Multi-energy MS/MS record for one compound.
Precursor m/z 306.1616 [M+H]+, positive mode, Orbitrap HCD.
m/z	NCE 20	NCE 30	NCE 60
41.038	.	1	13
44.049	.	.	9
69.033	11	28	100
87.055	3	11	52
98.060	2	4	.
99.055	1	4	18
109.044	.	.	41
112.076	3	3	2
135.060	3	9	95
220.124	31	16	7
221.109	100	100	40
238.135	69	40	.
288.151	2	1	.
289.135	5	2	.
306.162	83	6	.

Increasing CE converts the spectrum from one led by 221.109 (C12H14FN2O+) to one led by 69.033 (C4H5O+).
What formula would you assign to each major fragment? 238.135 C12H17FN3O+, 221.109 C12H14FN2O+, 220.124 C12H15FN3+, 135.060 C9H8F+, 109.044 C7H6F+, 99.055 C4H7N2O+, 87.055 C3H7N2O+, 69.033 C4H5O+
What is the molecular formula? C16H20FN3O2
Q: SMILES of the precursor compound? O=C(NCC(Cc1cccc(F)c1)N1CCNC1=O)C1CC1
